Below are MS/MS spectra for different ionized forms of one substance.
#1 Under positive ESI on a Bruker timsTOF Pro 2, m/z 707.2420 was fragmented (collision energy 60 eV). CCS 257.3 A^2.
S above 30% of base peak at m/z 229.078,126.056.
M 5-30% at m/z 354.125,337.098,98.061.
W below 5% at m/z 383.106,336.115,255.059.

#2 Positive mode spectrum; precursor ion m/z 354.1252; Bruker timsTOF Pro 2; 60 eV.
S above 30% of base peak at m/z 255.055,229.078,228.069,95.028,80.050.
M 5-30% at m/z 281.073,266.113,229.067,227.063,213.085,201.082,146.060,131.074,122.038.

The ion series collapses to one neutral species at 353.1174 from 707.2420 as [2M+H]+; 353.1179 from 354.1252 as [M+H]+.
{"formula": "C19H16FN3O3", "fragments": "from the [2M+H]+ precursor, 354.125 C19H17FN3O3+, 337.098 C19H14FN2O3+, 229.078 C13H10FN2O+, 126.056 C6H8NO2+, 98.061 C5H8NO+", "name": "N-[2-(4-fluorophenyl)-1,3-benzoxazol-6-yl]-2-oxopiperidine-4-carboxamide", "smiles": "O=C1CC(C(=O)Nc2ccc3nc(-c4ccc(F)cc4)oc3c2)CCN1"}
